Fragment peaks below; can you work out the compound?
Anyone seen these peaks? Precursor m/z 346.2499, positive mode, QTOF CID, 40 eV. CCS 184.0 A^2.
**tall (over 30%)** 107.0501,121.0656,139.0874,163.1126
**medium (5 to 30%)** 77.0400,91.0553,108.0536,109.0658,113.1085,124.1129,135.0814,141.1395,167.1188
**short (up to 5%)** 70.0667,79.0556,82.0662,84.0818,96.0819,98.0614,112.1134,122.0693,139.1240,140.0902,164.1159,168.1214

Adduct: [M+H]+
Formula: C20H31N3O2
Name: N-{[2-(2-methylpropoxy)phenyl]methyl}-[1,3'-bipyrrolidine]-1'-carboxamide
Smiles: C1CCN(C2CCN(C(=O)NCc3ccccc3OCC(C)C)C2)C1
